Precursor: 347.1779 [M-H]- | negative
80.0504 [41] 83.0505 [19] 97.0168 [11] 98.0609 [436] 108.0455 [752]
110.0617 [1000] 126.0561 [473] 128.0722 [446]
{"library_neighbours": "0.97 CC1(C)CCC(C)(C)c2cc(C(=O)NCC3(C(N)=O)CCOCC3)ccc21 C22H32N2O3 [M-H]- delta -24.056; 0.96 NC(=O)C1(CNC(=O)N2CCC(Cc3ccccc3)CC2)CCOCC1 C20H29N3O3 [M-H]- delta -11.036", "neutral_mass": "348.1849", "formula": "C19H25FN2O3", "precursor_ion": "C19H24FN2O3-", "rdbe": "8", "smiles": "NC(=O)C1(CNC(=O)C2(c3ccc(F)cc3)CCCC2)CCOCC1", "name": "4-({[1-(4-fluorophenyl)cyclopentyl]formamido}methyl)oxane-4-carboxamide", "instrument": "Bruker timsTOF Pro 2", "collision_energy": "60 eV", "ccs": "181.6"}
